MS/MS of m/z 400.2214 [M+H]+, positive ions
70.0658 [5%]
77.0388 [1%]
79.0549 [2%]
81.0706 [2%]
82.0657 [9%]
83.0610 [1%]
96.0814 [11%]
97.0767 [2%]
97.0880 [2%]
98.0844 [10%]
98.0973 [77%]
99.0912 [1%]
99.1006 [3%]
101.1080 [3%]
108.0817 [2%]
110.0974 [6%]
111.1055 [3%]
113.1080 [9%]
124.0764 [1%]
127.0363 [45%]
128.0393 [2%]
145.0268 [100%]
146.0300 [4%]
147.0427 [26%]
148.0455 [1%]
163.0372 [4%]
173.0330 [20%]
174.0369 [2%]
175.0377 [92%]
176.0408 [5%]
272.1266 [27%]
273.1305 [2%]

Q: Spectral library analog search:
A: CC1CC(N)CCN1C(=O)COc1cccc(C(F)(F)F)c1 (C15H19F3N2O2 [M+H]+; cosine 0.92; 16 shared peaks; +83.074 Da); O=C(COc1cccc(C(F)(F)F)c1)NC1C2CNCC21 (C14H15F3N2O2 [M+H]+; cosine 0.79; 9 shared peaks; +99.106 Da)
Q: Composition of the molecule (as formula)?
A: C20H28F3N3O2
Q: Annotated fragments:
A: 175.0377 C8H6F3O+, 145.0268 C7H4F3+, 98.0973 C6H12N+
Q: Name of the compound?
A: 1-{4-[(4-methylpiperazin-1-yl)methyl]piperidin-1-yl}-2-[3-(trifluoromethyl)phenoxy]ethan-1-one
Q: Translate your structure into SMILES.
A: O=C(COc1cccc(C(F)(F)F)c1)N1CCC(CN2CCN(C)CC2)CC1
Q: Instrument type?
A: Bruker timsTOF Pro 2
Q: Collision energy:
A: 60 eV
Q: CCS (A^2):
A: 185.6
